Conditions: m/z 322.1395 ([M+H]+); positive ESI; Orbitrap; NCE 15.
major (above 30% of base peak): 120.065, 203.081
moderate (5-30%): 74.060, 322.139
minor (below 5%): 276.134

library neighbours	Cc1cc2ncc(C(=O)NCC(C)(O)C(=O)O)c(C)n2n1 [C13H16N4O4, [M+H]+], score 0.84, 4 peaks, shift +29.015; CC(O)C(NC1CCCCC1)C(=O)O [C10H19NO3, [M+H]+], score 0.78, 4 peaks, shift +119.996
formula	C15H19N3O5
fragments	276.134 C14H18N3O3+; 203.081 C11H11N2O2+; 120.065 C4H10NO3+; 74.060 C3H8NO+
smiles	CC(O)(CNC(=O)CCCc1ccc2[nH]c(=O)[nH]c2c1)C(=O)O
